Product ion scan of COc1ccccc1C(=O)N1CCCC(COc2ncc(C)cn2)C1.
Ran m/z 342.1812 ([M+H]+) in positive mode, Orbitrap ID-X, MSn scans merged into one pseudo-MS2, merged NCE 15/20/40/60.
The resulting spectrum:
"mz","Abundance"
"135.044","1.00"
"232.133","0.30"
"77.038","0.19"
"92.026","0.16"
"95.049","0.12"
"51.023","0.11"
"79.054","0.05"
"64.031","0.04"
"105.045","0.04"
"63.023","0.02"
